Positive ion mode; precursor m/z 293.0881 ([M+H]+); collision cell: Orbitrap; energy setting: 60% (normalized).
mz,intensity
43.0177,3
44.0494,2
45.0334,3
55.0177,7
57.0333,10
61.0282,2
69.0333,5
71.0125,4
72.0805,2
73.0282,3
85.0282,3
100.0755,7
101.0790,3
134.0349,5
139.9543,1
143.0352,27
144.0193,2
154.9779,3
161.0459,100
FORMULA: C12H12N4O5
SMILES: N#Cc1cn(C2OC(CO)C(O)C2O)c2nc[nH]c(=O)c12
NAME: Jaspamycin
